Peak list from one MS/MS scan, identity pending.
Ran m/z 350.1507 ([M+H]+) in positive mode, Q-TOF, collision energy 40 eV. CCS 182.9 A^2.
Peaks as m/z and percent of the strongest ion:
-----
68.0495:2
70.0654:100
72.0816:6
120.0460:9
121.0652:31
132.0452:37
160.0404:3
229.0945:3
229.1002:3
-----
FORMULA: C20H19N3O3
SMILES: c1ccc(NC(=O)C2CCCN2C(=O)Cc2noc3ccccc23)cc1
